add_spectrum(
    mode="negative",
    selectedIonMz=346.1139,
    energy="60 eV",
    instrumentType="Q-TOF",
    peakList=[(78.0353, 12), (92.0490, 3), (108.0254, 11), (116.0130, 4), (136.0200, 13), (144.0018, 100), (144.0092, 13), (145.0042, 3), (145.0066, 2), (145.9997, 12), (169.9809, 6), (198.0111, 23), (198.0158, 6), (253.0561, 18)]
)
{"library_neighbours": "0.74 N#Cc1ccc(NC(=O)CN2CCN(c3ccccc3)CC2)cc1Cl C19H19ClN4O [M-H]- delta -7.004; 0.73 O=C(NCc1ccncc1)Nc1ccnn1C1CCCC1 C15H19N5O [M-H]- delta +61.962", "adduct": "[M-H]-", "formula": "C18H19ClFN3O", "fragments": "253.0561 C12H11ClFN2O-; 144.0018 C6H4ClFN-; 136.0200 C7H3FNO-; 108.0254 C6H3FN-; 78.0353 C5H4N-", "smiles": "O=C(Nc1ccc(F)c(Cl)c1)C1CCN(Cc2ccncc2)CC1", "name": "N-(3-chloro-4-fluorophenyl)-1-[(pyridin-4-yl)methyl]piperidine-4-carboxamide"}
